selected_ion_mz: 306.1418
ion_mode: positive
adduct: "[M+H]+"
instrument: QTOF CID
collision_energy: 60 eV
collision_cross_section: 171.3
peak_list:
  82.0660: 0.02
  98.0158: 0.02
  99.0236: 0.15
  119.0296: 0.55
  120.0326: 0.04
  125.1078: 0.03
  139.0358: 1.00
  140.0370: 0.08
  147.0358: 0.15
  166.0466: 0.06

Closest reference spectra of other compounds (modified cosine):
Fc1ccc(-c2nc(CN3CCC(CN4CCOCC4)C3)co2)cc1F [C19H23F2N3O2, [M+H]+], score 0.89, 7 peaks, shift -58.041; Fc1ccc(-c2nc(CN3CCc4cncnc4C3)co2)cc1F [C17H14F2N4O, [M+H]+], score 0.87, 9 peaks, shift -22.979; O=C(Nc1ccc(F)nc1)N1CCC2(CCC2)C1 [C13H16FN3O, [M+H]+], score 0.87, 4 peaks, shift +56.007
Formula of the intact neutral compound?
C16H17F2N3O
Canonical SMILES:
Fc1ccc(-c2nc(CN3CC4CCC(C3)N4)co2)cc1F
